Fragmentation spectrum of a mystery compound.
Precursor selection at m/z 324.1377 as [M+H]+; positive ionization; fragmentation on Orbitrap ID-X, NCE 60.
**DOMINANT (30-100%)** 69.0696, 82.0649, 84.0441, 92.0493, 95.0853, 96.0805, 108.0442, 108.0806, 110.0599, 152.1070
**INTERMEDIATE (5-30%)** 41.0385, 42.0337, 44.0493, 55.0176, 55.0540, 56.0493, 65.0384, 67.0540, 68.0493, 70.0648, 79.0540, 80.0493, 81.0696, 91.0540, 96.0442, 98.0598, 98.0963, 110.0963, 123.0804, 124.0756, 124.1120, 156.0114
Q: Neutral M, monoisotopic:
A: 323.1304
Q: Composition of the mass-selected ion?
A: C15H22N3O3S+
Q: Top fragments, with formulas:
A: 152.1070 C9H14NO+, 108.0806 C7H10N+, 108.0442 C6H6NO+, 96.0805 C6H10N+, 84.0441 C4H6NO+
Q: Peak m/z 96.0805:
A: C6H10N+
Q: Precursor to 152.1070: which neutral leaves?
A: C6H8N2O2S
Q: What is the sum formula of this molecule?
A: C15H21N3O3S
Q: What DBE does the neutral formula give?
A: 7
Q: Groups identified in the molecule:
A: amide, secondary amine, sulfonamide, pyridine, piperidine
Q: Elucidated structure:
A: O=C(NS(=O)(=O)Cc1ccccn1)C1CC1C1CCNCC1
Q: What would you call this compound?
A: rac-(1R,2S)-2-(piperidin-4-yl)-N-[(pyridin-2-yl)methanesulfonyl]cyclopropane-1-carboxamide
